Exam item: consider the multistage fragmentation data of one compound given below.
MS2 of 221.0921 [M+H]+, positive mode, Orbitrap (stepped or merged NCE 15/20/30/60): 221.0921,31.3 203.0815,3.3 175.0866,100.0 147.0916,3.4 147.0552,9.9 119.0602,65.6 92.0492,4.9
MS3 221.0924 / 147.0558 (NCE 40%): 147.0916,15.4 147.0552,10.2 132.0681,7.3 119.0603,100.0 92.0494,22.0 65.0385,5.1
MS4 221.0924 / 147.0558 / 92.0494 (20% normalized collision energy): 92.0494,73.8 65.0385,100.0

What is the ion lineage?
C11H13N2O3+, minus C3H6O2 gives C8H7N2O+, minus C2HNO gives C6H6N+
Formula: C11H12N2O3
Smiles: CCn1c(=O)n(CC(=O)O)c2ccccc21
